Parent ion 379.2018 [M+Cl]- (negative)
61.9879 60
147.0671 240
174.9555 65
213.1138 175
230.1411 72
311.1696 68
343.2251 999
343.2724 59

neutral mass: 344.2325
formula: C18H28N6O
precursor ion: C18H28ClN6O-
neutral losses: ClH (hydrogen chloride) to 343.2251
rdbe: 8
smiles: CCN(CC)CC(=O)NCC1CC(Nc2ncnc3cc(C)[nH]c23)C1
instrument: Orbitrap ID-X
collision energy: NCE 30%
